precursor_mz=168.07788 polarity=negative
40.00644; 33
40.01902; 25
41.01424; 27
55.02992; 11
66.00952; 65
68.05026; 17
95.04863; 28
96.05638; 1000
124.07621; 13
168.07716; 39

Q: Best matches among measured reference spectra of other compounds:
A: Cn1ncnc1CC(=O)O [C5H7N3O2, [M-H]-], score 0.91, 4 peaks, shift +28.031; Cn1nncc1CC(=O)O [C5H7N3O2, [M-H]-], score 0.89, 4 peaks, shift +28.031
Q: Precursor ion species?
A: [M-H]-
Q: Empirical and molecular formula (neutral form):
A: C7H11N3O2
Q: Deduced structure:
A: Cc1nc(C)n(CCC(=O)O)n1
Q: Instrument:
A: Orbitrap ID-X, MSn scans merged into one pseudo-MS2
Q: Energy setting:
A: merged NCE 15/20/40/60
